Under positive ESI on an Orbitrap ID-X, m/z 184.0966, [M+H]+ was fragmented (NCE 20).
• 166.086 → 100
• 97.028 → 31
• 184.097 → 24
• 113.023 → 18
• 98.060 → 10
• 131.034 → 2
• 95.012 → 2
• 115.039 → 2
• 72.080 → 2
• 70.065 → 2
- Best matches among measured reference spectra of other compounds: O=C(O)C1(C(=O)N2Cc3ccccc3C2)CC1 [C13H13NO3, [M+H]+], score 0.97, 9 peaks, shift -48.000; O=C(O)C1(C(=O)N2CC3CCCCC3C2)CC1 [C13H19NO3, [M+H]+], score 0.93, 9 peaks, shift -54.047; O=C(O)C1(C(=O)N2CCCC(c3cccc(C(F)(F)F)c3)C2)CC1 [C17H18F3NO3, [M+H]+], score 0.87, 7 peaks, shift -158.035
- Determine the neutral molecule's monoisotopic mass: 183.0895
- Which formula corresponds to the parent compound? C9H13NO3
- Which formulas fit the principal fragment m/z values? 166.086 C9H12NO2+, 113.023 C5H5O3+, 98.060 C5H8NO+, 97.028 C5H5O2+
- Can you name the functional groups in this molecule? carboxylic acid, amide, pyrrolidine
- Predicted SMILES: C(=O)(O)C1(C(=O)N2CCCC2)CC1
